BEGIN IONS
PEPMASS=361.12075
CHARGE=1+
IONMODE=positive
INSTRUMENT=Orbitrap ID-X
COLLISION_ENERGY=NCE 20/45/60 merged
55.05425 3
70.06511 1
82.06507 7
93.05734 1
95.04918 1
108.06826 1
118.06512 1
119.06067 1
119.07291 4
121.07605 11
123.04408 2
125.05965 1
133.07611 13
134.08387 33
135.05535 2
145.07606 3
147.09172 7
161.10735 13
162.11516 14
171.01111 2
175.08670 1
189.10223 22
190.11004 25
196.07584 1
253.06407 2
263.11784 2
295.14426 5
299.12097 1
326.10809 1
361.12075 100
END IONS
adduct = [M+H]+
candidate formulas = C13H20F4N2O3S (+1.1 ppm), C18H20N2O4S (-2.5 ppm), C10H22ClFN6O3S (-3.3 ppm), C14H23ClF2O6 (-4.6 ppm); 56 CHNOPSFCl formulas within 5 ppm
formula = C18H20N2O4S
smiles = COc1ccc(S(=O)(=O)Nc2cccc(N3CCCCC3=O)c2)cc1
